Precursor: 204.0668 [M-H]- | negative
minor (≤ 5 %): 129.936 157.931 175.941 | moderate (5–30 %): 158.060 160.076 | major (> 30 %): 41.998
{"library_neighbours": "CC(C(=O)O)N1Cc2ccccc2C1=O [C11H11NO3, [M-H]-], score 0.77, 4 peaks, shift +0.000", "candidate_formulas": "C11H11NO3 (+0.9 ppm), C9H13F2NS (+1.9 ppm), C8H12FNO4 (-4.7 ppm)", "formula": "C11H11NO3", "fragments": "160.076 C10H10NO-; 158.060 C10H8NO-; 41.998 CNO-", "smiles": "C1(=O)CC(C(=O)O)(c2ccccc2)CN1", "name": "5-oxo-3-phenylpyrrolidine-3-carboxylic acid", "instrument": "Orbitrap ID-X", "collision_energy": "NCE 15/20 merged"}
